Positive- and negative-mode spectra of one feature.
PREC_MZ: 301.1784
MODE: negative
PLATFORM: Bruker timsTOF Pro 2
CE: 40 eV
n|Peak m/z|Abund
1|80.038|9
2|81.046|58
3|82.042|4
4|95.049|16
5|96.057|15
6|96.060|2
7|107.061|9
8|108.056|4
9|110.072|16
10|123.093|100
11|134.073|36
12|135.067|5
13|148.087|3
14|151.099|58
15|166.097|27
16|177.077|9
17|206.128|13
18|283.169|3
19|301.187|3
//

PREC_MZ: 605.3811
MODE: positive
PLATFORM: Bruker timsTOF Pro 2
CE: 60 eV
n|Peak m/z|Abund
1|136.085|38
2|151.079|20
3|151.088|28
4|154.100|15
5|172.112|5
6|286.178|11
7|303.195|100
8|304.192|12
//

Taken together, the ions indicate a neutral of 302.1857 from 301.1784 as [M-H]-; 302.1869 from 605.3811 as [2M+H]+.
Which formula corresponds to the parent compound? C15H22N6O. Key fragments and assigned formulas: from the [2M+H]+ precursor, 303.195 C15H23N6O+, 151.088 C8H11N2O+. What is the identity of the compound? N-{3-methyl-5H,6H,7H,8H-[1,2,4]triazolo[4,3-a]pyridin-6-yl}-3-(2-methylpropyl)-1H-pyrazole-5-carboxamide. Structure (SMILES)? Cc1nnc2n1CC(NC(=O)c1cc(CC(C)C)n[nH]1)CC2.
